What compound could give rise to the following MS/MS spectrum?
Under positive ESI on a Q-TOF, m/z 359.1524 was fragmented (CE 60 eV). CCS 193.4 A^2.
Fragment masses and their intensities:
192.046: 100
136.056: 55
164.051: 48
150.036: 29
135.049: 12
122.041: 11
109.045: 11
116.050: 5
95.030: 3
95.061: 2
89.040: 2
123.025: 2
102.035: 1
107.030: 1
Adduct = [M+H]+
Neutral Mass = 358.1441
Precursor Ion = C18H20FN4O3+
Formula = C18H19FN4O3
Rdbe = 11
Smiles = Cn1cc(C2OCCC2NC(=O)c2cc3c(cc2F)NC(=O)CC3)cn1
